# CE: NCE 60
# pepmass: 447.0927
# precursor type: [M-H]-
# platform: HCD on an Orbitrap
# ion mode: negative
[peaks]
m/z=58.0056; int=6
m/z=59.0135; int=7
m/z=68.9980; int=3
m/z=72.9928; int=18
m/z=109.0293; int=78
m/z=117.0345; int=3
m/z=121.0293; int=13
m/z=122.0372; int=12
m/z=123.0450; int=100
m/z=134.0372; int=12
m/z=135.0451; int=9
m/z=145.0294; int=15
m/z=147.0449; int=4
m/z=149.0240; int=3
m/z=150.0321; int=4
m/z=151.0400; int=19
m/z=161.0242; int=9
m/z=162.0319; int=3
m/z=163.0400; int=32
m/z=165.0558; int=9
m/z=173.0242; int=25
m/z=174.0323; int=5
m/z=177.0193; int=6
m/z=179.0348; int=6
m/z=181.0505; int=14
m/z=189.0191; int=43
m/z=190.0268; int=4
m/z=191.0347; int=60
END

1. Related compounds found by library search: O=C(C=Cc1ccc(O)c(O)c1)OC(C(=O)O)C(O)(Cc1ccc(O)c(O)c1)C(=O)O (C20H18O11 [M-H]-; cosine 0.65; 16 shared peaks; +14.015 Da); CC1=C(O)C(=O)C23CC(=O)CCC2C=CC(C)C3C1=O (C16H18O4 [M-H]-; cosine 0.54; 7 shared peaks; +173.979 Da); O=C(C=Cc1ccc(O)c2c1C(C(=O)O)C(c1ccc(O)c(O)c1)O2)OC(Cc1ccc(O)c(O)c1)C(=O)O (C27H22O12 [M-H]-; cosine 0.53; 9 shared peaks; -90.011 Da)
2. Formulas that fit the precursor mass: C19H16N10S2 (-0.2 ppm), C21H20O11 (-1.3 ppm), C12H25ClF4N4O3S2 (+1.6 ppm), C13H12F4N10O4 (+4.6 ppm); 173 CHNOPSFCl formulas within 5 ppm
3. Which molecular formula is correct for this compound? C21H20O11
4. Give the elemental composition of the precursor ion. C21H19O11-
5. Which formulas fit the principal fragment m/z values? 191.0347 C10H7O4-, 123.0450 C7H7O2-, 109.0293 C6H5O2-
6. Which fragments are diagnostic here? 163.0400 = coumarate
7. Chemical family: Cinnamic acids and derivatives / Hydroxycinnamic acids and derivatives
8. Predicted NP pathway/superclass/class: Shikimates and Phenylpropanoids / Phenylpropanoids (C6-C3) / Cinnamic acids and derivatives
9. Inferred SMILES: COc1ccc(C=CC(=O)OC(C(=O)O)C(O)(Cc2ccc(O)c(O)c2)C(=O)O)cc1O
10. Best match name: Cimicifugic acid B
